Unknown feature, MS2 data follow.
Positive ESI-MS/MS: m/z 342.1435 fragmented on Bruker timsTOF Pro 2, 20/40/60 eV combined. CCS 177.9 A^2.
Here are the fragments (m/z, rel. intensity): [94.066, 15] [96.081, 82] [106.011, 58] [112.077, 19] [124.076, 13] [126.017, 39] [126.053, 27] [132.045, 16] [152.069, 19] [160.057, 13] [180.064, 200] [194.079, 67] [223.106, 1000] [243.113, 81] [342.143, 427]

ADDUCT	[M+H]+
PRECURSOR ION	C16H19F3N3O2+
FORMULA	C16H18F3N3O2
GROUPS	amide, tertiary amine, benzene ring, piperidine, trifluoromethyl
SMILES	C(F)(F)(F)CNC(=O)C1CCN(Cc2nc3ccccc3o2)CC1
